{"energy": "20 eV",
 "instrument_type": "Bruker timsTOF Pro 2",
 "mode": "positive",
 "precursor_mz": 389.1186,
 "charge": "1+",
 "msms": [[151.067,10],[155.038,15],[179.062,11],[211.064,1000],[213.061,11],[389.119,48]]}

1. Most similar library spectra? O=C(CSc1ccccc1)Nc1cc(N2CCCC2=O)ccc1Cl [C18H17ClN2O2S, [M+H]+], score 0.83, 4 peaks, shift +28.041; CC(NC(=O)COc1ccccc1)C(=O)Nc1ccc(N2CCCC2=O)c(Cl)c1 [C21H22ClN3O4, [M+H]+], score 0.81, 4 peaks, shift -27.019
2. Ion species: [M+H]+
3. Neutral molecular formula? C19H18ClFN4O2
4. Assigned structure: CCC(=O)Nc1ccc(Cl)c(NCc2nc(-c3ccc(C)c(F)c3)no2)c1
5. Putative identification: N-[4-chloro-3-({[3-(3-fluoro-4-methylphenyl)-1,2,4-oxadiazol-5-yl]methyl}amino)phenyl]propanamide
